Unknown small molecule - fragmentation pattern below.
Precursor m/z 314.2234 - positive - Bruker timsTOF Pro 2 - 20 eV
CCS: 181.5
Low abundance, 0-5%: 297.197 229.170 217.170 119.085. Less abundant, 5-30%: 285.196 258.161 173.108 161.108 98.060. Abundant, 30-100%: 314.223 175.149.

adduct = [M+H]+
formula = C19H27N3O
smiles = Cc1cc(C(C)(C)C)cc(C)c1Cc1noc(C2CCNC2)n1
